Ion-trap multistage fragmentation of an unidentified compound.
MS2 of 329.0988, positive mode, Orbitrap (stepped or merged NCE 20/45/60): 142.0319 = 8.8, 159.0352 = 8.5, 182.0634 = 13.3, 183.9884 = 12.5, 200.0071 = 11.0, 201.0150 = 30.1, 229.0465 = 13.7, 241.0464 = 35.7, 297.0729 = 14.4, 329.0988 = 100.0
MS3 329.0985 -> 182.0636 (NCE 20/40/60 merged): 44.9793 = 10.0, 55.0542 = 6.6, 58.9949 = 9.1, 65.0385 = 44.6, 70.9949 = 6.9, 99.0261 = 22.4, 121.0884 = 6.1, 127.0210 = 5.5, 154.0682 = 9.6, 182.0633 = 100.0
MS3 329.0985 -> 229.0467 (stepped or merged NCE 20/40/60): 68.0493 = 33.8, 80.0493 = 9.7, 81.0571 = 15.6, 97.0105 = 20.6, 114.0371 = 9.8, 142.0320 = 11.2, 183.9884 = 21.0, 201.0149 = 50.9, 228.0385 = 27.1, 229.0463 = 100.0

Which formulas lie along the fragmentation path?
C14H21N2O3S2+ -(C5H8O2)-> C9H13N2OS2+
adduct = [M+H]+
formula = C14H20N2O3S2
smiles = CCC(Sc1nc2c(c(=O)n1CC)SC(C)C2)C(=O)OC
